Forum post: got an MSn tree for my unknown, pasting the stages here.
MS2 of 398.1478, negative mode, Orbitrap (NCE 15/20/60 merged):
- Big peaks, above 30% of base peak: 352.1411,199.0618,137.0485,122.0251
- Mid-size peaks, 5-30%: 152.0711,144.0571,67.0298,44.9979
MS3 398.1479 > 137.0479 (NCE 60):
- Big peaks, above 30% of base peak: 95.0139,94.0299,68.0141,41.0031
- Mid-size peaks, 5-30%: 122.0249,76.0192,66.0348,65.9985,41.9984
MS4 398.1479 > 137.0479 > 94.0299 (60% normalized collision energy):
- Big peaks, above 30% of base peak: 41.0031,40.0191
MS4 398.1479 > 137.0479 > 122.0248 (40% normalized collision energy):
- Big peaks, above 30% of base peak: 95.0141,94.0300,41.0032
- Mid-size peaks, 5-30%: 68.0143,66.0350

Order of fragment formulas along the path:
C19H20N5O5- -(C12H13N4O3)-> C7H7NO2- -(C2H3O)-> C5H4NO-
C19H20N5O5- -(C12H13N4O3)-> C7H7NO2- -(CH3)-> C6H4NO2-
ADDUCT: [M+HCOO]-
FORMULA: C18H19N5O3
SMILES: COc1ccc(OC)c(NC(=O)NCc2cccnc2-n2ccnc2)c1
